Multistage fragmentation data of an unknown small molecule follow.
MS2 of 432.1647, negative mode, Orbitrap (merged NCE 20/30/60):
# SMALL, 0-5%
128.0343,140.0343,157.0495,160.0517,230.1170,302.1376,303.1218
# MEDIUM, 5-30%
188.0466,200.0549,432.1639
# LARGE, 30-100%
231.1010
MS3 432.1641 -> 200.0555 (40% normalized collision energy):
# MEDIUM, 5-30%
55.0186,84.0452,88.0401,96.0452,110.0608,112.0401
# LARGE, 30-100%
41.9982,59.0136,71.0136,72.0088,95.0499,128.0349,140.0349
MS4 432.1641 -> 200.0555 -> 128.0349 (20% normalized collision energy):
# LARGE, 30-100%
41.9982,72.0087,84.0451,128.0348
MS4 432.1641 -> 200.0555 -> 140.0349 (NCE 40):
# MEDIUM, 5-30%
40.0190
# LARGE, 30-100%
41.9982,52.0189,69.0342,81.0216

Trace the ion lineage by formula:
C22H26NO8- -(C14H16O3)-> C8H10NO5- -(C3H4O2)-> C5H6NO3-
C22H26NO8- -(C14H16O3)-> C8H10NO5- -(C2H4O2)-> C6H6NO3-
ADDUCT	[M-H]-
FORMULA	C22H27NO8
CLASS	Organic acids and derivatives > Carboxylic acids and derivatives
SMILES	CCCCc1cc(=O)oc2c(C)c(OC(C)C(=O)NC(CCC(=O)O)C(=O)O)ccc12
NAME	EiM07-16994
